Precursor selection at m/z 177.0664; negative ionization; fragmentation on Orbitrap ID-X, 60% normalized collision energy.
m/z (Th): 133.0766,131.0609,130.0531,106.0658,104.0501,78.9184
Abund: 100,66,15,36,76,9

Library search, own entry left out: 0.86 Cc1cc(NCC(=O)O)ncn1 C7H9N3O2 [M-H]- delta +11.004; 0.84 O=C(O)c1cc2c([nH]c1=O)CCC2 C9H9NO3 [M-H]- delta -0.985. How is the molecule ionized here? [M-H]-. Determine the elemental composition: C9H10N2O2. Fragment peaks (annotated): 133.0766 C8H9N2-; 131.0609 C8H7N2-; 130.0531 C8H6N2-; 106.0658 C7H8N-; 104.0501 C7H6N-. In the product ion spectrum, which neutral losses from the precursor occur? CO2 (carbon dioxide) to 133.0766, CH2O2 (formic acid (or H2O + CO)) to 131.0609. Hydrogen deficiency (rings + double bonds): 6. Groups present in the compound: carboxylic acid, pyridine. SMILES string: C1CCc2c1cnc(N)c2C(=O)O.
